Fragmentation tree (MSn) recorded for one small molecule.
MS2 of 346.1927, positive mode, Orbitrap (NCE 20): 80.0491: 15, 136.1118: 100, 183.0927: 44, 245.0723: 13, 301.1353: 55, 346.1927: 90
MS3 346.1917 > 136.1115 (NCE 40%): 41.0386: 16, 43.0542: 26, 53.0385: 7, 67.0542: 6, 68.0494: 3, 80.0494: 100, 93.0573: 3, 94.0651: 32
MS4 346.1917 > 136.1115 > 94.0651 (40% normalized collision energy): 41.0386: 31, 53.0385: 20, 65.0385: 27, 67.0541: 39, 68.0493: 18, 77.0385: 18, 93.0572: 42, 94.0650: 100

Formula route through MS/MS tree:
C19H25FN3O2+ -(C10H11FN2O2)-> C9H14N+ -(C3H6)-> C6H8N+
{"adduct": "[M+H]+", "formula": "C19H24FN3O2", "smiles": "CC(C)CC(C(=O)Nc1ccc(F)c(C(=O)N(C)C)c1)n1cccc1", "name": "2-fluoro-N,N-dimethyl-5-{[4-methyl-2-(1H-pyrrol-1-yl)pentanoyl]amino}benzamide"}
